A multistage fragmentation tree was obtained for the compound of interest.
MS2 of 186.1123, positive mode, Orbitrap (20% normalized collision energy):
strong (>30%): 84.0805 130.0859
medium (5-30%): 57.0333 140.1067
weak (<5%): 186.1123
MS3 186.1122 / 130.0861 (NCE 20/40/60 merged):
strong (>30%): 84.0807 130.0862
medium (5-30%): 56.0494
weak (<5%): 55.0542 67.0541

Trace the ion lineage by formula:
C9H16NO3+, minus C3H4O gives C6H12NO2+
Which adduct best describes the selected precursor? [M+H]+
Assigned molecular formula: C9H15NO3
Please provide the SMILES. CCC(=O)N1CCCCC1C(=O)O
